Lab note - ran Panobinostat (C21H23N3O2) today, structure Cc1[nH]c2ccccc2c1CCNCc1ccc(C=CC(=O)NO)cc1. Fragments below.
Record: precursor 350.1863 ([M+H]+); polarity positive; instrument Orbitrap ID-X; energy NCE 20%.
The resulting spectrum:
s [> 30 %]: m/z 158.096
m [5–30 %]: m/z 176.070
w [≤ 5 %]: m/z 146.096; 333.159
